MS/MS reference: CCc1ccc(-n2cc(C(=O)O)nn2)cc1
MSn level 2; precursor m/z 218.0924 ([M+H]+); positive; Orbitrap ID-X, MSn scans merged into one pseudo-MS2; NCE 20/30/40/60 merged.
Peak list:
63.0228:8 65.0384:7 79.0538:8[C6H7+] 89.0384:31[C7H5+] 90.0462:10[C7H6+] 91.0540:22[C7H7+] 102.0463:14 115.0540:12 116.0493:25 117.0572:26 117.0697:18 118.0649:34 129.0571:35 132.0804:6 143.0727:10 144.0442:48 144.0805:56 157.0520:11 172.0755:100 218.0922:38[C11H12N3O2+]
